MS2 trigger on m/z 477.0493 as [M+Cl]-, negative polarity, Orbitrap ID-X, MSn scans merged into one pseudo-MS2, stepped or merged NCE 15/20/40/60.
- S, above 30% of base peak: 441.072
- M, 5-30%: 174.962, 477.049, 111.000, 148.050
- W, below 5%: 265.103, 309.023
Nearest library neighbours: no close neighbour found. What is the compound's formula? C21H21ClF2O4S. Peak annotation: 441.072 C21H20ClF2O4S-; 174.962 C6H4ClO2S-; 111.000 C6H4Cl-. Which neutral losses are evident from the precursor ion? ClH (hydrogen chloride) to 441.072. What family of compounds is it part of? Fatty Acyls / Fatty acids and conjugates. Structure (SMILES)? O=C(O)CCC1CCC(c2cc(F)ccc2F)(S(=O)(=O)c2ccc(Cl)cc2)CC1.
